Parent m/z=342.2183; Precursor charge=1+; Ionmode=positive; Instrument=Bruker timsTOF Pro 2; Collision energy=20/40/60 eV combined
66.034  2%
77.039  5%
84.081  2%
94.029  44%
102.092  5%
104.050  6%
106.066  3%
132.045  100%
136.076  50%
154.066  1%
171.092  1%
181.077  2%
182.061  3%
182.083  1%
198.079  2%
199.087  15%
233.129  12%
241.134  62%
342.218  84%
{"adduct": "[M+H]+", "formula": "C20H27N3O2", "smiles": "CC(C)n1cccc1C(=O)Nc1ccccc1CN1CCC(O)CC1"}
